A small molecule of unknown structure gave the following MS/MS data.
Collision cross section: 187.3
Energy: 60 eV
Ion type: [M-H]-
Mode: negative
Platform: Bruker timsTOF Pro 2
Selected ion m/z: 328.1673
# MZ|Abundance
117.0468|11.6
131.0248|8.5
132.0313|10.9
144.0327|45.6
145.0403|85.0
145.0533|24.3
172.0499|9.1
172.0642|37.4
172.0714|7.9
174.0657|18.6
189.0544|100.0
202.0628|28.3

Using [M-H]-, the arithmetic 328.1673 + 1.0073 gives 329.1746 Da for M.
10 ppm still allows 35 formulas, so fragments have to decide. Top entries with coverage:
C11H23N9OS -0.2 ppm, 72%
C18H23N3O3 +1.9 ppm, 100%
C12H24N7O2P +5.1 ppm, 93%
C11H20FN9O2 +6.6 ppm, 93%
C16H22F3N3O +9.4 ppm, 98%
On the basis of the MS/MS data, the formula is C18H23N3O3 (+1.9 ppm; 9 rings and double bonds).
Fragment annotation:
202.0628 C10H8N3O2-, loss of C8H14O
172.0642 C10H8N2O-, loss of C8H14NO2
145.0533 C9H7NO-, loss of C9H15N2O2
145.0403 C8H5N2O-, loss of C10H17NO2
144.0327 C8H4N2O-, loss of C10H18NO2
Annotation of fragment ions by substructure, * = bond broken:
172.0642 *c1ccc2c(c1)[nH]c(=O)n2C1CC1
Best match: CN(C(=O)c1ccc2c(c1)[nH]c(=O)n2C1CC1)C1(C)CCOCC1 [C18H23N3O3]
